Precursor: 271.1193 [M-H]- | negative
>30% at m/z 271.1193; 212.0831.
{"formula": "C14H16N4O2", "fragments": "212.0831 C12H10N3O-", "rdbe": "9", "smiles": "CC(=O)NC1CCN(C(=O)c2ccc3nc[nH]c3c2)C1", "instrument": "Orbitrap ID-X", "collision_energy": "45% (normalized)"}
